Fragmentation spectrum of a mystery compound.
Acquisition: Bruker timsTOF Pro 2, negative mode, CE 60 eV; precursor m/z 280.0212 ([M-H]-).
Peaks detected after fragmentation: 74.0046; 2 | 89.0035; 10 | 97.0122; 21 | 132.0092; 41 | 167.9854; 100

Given [M-H]-, one obtains M = 280.0212 + 1.0073 = 281.0285 Da.
Entry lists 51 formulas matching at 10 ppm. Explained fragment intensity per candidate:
C6H12ClN7S2 +0.2 ppm, 100%
C13H12ClNO2S +2.7 ppm, 100%
C11H11N3O2S2 -2.8 ppm, 100%
C9H5F2N7S -3.7 ppm, 100%
C11H8F5NS -4.6 ppm, 100%
Both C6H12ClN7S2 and C13H12ClNO2S rationalize the MS/MS pattern to the same extent, and the correct formula is C13H12ClNO2S (+2.7 ppm, RDBE 8).
Fragment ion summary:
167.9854 C7H3ClNO2-, loss of C6H8S
132.0092 C7H2NO2-, loss of C6H9ClS
97.0122 C5H5S-, loss of C8H6ClNO2
89.0035 C6HO-, loss of C7H10ClNOS
Product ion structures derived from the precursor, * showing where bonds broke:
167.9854 *Oc1ccc(NC(*)=O)cc1Cl
97.0122 *c1ccc(C)s1
Conclusion: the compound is COc1ccc(NC(=O)c2ccc(C)s2)cc1Cl, formula C13H12ClNO2S.
